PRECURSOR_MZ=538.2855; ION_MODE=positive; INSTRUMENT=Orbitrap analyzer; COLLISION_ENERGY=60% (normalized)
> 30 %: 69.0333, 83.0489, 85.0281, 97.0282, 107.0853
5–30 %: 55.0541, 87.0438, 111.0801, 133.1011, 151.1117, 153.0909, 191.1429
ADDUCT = [M+NH4]+
FORMULA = C24H40O12
SMILES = CC(C=CC1(O)C(C)CC(=O)CC1(C)C)OC1OC(COC2OCC(O)C(O)C2O)C(O)C(O)C1O
REPORTED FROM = Alangium platanifolium
